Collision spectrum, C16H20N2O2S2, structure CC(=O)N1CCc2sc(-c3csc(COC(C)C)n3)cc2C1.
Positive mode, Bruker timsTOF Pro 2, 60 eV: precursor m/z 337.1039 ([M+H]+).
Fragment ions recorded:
BIG PEAKS: 165.991
MID-SIZE PEAKS: 121.011 [C7H5S+],134.019,162.038 [C9H8NS+],164.983,173.030,176.984 [C9H5S2+],177.991 [C9H6S2+],194.010 [C9H8NS2+],195.018,201.049,206.010 [C10H8NS2+]
Ion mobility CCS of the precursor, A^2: 186.1
